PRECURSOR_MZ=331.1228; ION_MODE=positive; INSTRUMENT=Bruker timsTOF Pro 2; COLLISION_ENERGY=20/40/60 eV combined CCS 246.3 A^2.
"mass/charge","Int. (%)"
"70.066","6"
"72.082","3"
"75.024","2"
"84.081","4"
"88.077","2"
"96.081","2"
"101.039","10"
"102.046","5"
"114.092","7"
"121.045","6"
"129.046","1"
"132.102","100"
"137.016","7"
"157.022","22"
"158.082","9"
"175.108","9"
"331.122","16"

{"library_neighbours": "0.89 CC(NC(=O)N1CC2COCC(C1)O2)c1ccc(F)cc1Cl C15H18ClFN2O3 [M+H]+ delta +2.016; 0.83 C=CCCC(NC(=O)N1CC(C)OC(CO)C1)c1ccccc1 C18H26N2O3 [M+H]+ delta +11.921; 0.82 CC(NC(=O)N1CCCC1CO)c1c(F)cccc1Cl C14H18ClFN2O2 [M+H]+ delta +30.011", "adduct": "[M+H]+", "formula": "C15H20ClFN2O3", "rdbe": "6", "smiles": "CC1CN(C(=O)NC(C)c2c(F)cccc2Cl)CC(CO)O1"}
